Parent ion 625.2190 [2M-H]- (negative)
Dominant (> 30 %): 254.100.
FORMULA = C15H17F2NO4
FRAGMENTS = 254.100 C13H14F2NO2-
SMILES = O=C(O)COc1ccc(C(=O)N2CCC(C(F)F)CC2)cc1
INSTRUMENT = Bruker timsTOF Pro 2
COLLISION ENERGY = 60 eV
CCS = 234.9
